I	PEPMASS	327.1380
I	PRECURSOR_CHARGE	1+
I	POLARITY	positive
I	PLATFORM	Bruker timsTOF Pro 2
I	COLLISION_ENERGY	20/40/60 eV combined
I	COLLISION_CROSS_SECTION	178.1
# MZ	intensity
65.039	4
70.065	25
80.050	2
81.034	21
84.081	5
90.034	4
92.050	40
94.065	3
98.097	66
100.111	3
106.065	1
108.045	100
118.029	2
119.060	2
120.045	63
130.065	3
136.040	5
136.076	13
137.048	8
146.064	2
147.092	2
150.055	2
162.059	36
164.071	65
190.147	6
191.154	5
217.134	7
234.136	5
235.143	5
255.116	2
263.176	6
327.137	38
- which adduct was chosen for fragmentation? [M+H]+
- Enter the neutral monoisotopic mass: 326.1300
- Formulas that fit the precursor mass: C15H22N2O4S (+2.1 ppm), C10H17F3N6O3 (-2.1 ppm), C10H20ClF5N4 (+3.2 ppm), C10H23ClN6O2S (+4.8 ppm), C7H18F4N6O4 (-5.6 ppm); 53 CHNOPSFCl formulas within 10 ppm
- Neutral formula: C15H22N2O4S
- Main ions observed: 164.071 C9H10NO2+, 162.059 C6H12NO2S+, 136.076 C8H10NO+, 120.045 C7H6NO+, 108.045 C6H6NO+, 98.097 C6H12N+, 92.050 C6H6N+, 70.065 C4H8N+
- Structure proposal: CCOC(=O)c1ccc(NS(=O)(=O)N2CCCCCC2)cc1
